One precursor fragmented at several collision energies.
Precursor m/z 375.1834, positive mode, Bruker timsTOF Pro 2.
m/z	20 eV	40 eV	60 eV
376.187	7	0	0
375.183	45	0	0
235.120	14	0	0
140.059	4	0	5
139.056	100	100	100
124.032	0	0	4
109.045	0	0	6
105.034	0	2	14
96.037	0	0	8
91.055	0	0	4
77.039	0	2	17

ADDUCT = [M+H]+
FRAGMENTS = 139.056 C8H8FO+; 105.034 C7H5O+
FORMULA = C19H23FN4O3
SMILES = COc1ccc(CN2CCN(C(=O)c3nc(C)c(C)[nH]c3=O)CC2)cc1F
